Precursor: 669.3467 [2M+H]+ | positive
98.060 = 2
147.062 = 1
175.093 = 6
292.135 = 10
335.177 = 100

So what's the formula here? C18H23FN2O3. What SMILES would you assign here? CN1CC(C(=O)NCC2(c3cccc(F)c3)CCOCC2)CC1=O. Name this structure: N-{[4-(3-fluorophenyl)oxan-4-yl]methyl}-1-methyl-5-oxopyrrolidine-3-carboxamide. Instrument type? Bruker timsTOF Pro 2. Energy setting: stepped 20/40/60 eV. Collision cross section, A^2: 252.8.
